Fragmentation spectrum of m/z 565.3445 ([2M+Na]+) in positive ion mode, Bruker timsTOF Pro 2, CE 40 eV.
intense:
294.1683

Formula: C14H25NO4. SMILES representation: C1CCCC(O)(CC(=O)N2CC(OC)CC2CO)C1.
